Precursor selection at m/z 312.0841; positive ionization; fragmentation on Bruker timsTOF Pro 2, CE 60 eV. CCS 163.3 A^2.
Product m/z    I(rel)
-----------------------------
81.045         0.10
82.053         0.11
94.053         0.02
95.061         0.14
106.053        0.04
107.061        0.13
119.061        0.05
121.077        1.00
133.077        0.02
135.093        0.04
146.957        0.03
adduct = [M+H]+
formula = C13H17N3O2S2
smiles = CN(CC1CCc2nccn2C1)S(=O)(=O)c1cccs1
name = N-({5H,6H,7H,8H-imidazo[1,2-a]pyridin-6-yl}methyl)-N-methylthiophene-2-sulfonamide
